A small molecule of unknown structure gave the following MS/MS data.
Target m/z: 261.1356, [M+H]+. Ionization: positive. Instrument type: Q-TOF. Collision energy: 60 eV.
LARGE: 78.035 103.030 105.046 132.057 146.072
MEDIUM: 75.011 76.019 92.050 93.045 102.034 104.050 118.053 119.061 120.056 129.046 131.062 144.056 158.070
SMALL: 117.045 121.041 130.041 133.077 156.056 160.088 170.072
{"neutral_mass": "260.1273", "formula": "C13H16N4O2", "rdbe": "8", "smiles": "COC(=O)N1CCCN(c2ncccc2C#N)CC1"}
